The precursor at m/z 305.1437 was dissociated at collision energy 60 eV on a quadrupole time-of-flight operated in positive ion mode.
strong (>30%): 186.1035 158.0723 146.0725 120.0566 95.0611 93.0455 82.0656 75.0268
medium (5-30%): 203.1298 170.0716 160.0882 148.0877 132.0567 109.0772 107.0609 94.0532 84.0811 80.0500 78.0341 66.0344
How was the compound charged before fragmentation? [M+H]+. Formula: C15H20N4OS. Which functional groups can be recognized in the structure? amide; thioether; pyridine; piperidine. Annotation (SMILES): CSCCC(=O)N1CCC(c2nnc3ccccn23)CC1.
